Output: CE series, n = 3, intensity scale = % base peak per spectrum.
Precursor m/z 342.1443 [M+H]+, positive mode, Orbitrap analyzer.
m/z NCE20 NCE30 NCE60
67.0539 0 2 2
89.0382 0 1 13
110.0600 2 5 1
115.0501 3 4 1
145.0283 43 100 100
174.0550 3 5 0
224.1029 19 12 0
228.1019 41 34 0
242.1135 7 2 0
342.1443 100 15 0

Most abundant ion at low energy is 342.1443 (C18H20N3O4+); at high energy it is 145.0283 (C9H5O2+).
- What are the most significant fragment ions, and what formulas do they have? 228.1019 C14H14NO2+, 224.1029 C10H14N3O3+, 145.0283 C9H5O2+, 89.0382 C7H5+
- What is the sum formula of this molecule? C18H19N3O4
- Predicted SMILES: C1CN(C(=O)c2cc3ccccc3o2)CCC1N1CC(=O)N(C)C1=O
